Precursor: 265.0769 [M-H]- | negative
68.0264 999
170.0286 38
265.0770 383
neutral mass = 266.0837
formula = C11H14N4O2S
fragments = 170.0286 C7H8NO2S-, 68.0264 C2H2N3-
smiles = Cc1ccc(S(=O)(=O)NCCn2cncn2)cc1
name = 4-methyl-N-[2-(1H-1,2,4-triazol-1-yl)ethyl]benzene-1-sulfonamide
instrument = Bruker timsTOF Pro 2
collision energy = 20/40/60 eV combined
ccs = 159.9
